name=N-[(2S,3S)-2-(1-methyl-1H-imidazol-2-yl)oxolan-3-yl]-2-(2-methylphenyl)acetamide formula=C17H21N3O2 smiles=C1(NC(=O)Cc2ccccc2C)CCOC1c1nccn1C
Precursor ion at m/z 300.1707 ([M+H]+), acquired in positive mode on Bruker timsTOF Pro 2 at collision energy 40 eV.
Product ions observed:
150.103 999 C8H12N3+
105.071 658 C8H9+
138.104 382 C7H12N3+
123.093 328 C7H11N2+
168.114 252 C8H14N3O+
109.077 111 C6H9N2+
123.056 94 C6H7N2O+
97.077 85 C5H9N2+
83.062 83 C4H7N2+
121.077 74 C7H9N2+
133.077 59 C8H9N2+
148.088 48 C8H10N3+
109.040 45 C5H5N2O+
122.082 43
86.061 40 C4H8NO+
95.062 34 C5H7N2+
79.055 30 C6H7+
77.040 28 C6H5+
103.056 27 C8H7+
CCS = 170.7
